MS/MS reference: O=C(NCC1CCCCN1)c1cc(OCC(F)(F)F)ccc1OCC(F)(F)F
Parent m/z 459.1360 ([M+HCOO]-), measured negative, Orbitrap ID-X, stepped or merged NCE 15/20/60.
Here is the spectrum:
LOW, <5% at m/z 135.0081 146.0241 269.0923.
MID, 5-30% at m/z 159.0318 192.0094 393.1231.
HIGH, >30% at m/z 44.9978 270.1001 290.1064 353.1108 373.1169 413.1296.
